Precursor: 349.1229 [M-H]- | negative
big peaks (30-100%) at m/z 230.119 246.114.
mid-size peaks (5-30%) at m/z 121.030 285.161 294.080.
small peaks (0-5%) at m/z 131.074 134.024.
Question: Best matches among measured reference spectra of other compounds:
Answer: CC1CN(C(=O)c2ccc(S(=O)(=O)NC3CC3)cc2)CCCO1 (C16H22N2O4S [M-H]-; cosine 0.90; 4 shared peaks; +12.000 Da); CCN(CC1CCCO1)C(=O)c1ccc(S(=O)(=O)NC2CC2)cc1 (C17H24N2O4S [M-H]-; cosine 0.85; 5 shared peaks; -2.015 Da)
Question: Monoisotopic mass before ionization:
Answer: 350.1300
Question: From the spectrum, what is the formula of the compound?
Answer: C17H22N2O4S
Question: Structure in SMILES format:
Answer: O=C(c1ccc(S(=O)(=O)NC2CC2)cc1)N1CCOCC1C1CC1
Question: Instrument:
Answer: Bruker timsTOF Pro 2
Question: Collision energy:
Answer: 40 eV
Question: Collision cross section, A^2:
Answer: 185.4
